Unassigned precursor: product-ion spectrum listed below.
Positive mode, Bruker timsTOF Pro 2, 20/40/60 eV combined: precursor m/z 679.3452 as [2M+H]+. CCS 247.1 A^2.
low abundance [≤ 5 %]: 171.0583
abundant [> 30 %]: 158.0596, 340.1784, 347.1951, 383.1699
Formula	C18H21N5O2
Smiles	COC1CN(C(=O)c2cn(C)c3ccccc23)CC1c1cn(C)nn1
